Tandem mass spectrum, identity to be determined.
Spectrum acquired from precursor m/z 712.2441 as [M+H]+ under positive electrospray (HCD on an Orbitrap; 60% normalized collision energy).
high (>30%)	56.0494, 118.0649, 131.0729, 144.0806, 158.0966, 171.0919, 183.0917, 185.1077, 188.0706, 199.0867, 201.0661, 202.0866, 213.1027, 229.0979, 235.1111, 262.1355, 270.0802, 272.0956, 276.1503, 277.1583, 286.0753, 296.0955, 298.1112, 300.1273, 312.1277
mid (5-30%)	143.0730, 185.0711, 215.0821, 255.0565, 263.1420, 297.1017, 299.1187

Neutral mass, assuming [M+H]+: 712.2441 - 1.0073 = 711.2368 Da.
Elemental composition C39H39Cl2N5O4 (-1.5 ppm, RDBE 22), picked from 578 formulas within 5 ppm.
Fragments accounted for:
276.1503 C18H18N3+, loss of C21H22Cl2N2O4
213.1027 C13H13N2O+, loss of C26H27Cl2N3O3
201.0661 C11H9N2O2+, loss of C28H31Cl2N3O2
199.0867 C12H11N2O+, loss of C27H29Cl2N3O3
185.1077 C12H13N2+, loss of C27H27Cl2N3O4
131.0729 C9H9N+, loss of C30H31Cl2N4O4
118.0649 C8H8N+, loss of C31H32Cl2N4O4
Confirmed: O(CCCc1c2n(c3c(-c4c(C)nn(C)c4C)c(Cl)ccc13)C(C)CN(c1cn(C)c3ccc(C(=O)O)cc13)C2=O)c1cc(C)c(Cl)c(C)c1 (C39H39Cl2N5O4).
